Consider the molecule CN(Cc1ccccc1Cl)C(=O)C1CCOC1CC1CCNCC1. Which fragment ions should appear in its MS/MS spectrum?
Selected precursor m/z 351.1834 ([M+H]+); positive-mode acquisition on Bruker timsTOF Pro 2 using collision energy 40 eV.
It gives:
big peaks [>30%]	125.016, 196.134
mid-size peaks [5-30%]	156.058, 168.139, 178.124, 110.097, 82.066, 150.128, 108.082
small peaks [<5%]	224.086, 149.096, 93.070
